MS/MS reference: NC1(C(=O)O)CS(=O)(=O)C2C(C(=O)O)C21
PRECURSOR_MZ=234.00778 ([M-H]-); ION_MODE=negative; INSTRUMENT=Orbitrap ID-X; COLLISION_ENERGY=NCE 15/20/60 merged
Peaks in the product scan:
LARGE (> 30 %): 82.06578 108.04509 126.05559 234.00701. MEDIUM (5–30 %): 40.01886 63.96200 66.03447 85.02908 146.02774 190.01739. SMALL (≤ 5 %): 80.96472.
